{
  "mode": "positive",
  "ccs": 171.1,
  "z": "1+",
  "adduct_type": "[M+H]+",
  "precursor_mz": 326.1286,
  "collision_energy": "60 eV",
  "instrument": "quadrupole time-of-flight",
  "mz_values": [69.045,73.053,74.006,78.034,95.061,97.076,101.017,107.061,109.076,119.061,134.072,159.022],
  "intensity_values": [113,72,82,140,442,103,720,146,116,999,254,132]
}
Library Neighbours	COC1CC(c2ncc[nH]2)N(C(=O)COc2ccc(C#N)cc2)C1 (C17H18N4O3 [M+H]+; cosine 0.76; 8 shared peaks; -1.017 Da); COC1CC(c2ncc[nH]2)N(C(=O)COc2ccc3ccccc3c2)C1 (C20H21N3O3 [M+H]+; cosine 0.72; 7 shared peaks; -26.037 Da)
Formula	C13H19N5O3S
Fragments	119.061 C7H7N2+; 101.017 C3H5N2S+; 95.061 C5H7N2+
Smiles	COC1CC(c2ncc[nH]2)N(S(=O)(=O)c2cn(C)c(C)n2)C1
